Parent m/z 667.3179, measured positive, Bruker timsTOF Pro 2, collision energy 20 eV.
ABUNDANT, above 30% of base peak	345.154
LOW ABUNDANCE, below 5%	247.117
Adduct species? [2M+Na]+. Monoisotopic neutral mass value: 322.1641. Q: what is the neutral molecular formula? C15H22N4O4.
